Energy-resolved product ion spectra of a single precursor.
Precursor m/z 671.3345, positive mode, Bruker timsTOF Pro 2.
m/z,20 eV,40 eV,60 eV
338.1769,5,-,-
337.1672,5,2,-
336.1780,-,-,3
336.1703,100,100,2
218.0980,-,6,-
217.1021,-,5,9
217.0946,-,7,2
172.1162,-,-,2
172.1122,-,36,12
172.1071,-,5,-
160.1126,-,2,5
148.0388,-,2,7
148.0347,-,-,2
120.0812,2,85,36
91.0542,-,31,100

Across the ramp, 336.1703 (C20H22N3O2+) is the base peak at the low end and 91.0542 (C7H7+) at the high end.
{"adduct": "[2M+H]+", "fragments": "336.1703 C20H22N3O2+; 172.1122 C12H14N+; 120.0812 C8H10N+; 91.0542 C7H7+", "formula": "C20H21N3O2", "name": "4-{1-benzyl-1,6-diazaspiro[3.3]heptane-6-carbonyl}benzamide", "smiles": "NC(=O)c1ccc(C(=O)N2CC3(CCN3Cc3ccccc3)C2)cc1"}
